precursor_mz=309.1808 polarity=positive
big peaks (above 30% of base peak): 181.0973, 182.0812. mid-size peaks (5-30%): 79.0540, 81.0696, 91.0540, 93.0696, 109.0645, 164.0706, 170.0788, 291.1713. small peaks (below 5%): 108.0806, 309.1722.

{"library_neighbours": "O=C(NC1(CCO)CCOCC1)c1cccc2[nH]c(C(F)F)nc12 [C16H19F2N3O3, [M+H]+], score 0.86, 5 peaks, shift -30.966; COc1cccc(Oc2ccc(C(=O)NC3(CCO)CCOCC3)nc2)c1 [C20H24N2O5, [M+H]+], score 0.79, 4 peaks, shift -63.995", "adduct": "[M+H]+", "neutral_mass": "308.1736", "candidate_formulas": "C16H24N2O4 (-0.3 ppm), C9H24N8O2S (-2.5 ppm), C11H25ClN6O2 (+2.5 ppm), C9H21F5N6 (-4.1 ppm), C17H20N6 (-4.6 ppm); 11 CHNOPSFCl formulas within 5 ppm", "formula": "C16H24N2O4", "fragments": "291.1713 C16H23N2O3+, 181.0973 C9H13N2O2+, 164.0706 C9H10NO2+, 109.0645 C7H9O+, 81.0696 C6H9+", "neutral_losses": "H2O (water) to 291.1713", "groups": "amide, alcohol, pyridine", "smiles": "CCc1[nH]c(=O)c(C(=O)NC2(CCO)CCOCC2)cc1C", "instrument": "Orbitrap ID-X", "collision_energy": "merged NCE 20/30/60"}
